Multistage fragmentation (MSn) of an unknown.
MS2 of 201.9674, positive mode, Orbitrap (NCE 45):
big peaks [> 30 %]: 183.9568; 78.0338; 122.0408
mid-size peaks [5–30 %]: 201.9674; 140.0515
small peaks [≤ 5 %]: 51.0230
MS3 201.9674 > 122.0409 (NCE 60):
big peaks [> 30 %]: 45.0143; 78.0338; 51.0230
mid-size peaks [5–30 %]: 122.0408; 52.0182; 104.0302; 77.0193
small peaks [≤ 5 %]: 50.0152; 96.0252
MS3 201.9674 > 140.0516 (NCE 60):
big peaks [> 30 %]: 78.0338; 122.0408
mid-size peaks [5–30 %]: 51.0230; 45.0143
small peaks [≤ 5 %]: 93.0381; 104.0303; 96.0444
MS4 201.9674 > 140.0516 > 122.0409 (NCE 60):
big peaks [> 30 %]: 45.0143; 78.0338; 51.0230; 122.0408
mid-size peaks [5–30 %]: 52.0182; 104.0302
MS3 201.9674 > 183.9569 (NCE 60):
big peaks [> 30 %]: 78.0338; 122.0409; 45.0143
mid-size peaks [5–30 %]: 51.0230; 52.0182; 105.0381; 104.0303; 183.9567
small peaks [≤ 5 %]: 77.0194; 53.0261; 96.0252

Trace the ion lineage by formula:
C5H6BBrNO2+ -(BrH)-> C5H5BNO2+
C5H6BBrNO2+ -(H2O)-> C5H4BBrNO+
ADDUCT: [M+H]+
FORMULA: C5H5BBrNO2
SMILES: OB(O)c1ccc(Br)nc1
